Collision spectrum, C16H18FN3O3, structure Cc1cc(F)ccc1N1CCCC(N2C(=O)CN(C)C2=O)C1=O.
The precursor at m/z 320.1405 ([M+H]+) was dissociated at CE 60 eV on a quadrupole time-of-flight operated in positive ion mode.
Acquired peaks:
Major, over 30%: 96.045 / 109.046 [C7H6F+] / 135.049 [C8H6FN+] / 136.057 [C8H7FN+] / 148.056 [C9H7FN+] / 178.103 [C11H13FN+] | Moderate, 5 to 30%: 78.035 / 124.057 [C7H7FN+] / 150.072 [C9H9FN+] / 162.072 [C10H9FN+] / 163.079 / 176.088 [C11H11FN+]
Ion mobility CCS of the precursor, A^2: 169.6
